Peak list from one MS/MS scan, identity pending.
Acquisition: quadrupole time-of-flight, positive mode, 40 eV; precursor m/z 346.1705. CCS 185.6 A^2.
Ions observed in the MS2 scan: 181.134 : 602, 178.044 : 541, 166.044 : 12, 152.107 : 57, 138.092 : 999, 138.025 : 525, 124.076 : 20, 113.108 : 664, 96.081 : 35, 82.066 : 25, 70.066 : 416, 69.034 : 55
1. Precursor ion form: [M+H]+
2. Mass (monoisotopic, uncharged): 345.1623
3. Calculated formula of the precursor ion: C17H24N5OS+
4. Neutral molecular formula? C17H23N5OS
5. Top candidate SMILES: Cn1cc(-c2csc(CN3CCC(NC(=O)C4CC4)CC3)n2)cn1
